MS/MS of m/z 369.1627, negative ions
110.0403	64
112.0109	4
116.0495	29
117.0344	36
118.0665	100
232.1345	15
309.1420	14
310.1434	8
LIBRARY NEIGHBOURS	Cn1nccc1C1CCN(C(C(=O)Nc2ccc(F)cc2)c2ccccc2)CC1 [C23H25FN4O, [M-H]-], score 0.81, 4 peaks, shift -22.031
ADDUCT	[M-H]-
CANDIDATE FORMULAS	C15H29Cl2FN4O (-0.7 ppm), C21H23FN2O3 (+1.9 ppm), C24H22N2O2 (+5.0 ppm), C16H29F2O5P (-5.6 ppm), C12H27ClN6O5 (-8.6 ppm); 75 CHNOPSFCl formulas within 10 ppm
FORMULA	C21H23FN2O3
PRECURSOR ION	C21H22FN2O3-
SMILES	CC(=O)OC1CCN(C(C(=O)Nc2ccc(F)cc2)c2ccccc2)CC1
NAME	1-{[(4-fluorophenyl)carbamoyl](phenyl)methyl}piperidin-4-yl acetate
INSTRUMENT	Bruker timsTOF Pro 2
COLLISION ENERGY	40 eV
CCS	197.3
